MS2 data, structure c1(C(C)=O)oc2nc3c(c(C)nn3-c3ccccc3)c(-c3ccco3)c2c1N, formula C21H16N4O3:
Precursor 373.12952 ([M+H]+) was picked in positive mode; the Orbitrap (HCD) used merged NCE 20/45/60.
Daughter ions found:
373.12912  100
345.13388  12
344.12615  24
343.11833  10
331.11865  8
329.10306  5
303.12361  7
302.09249  4
301.10814  22
273.11275  15
246.10196  5
43.01759  3
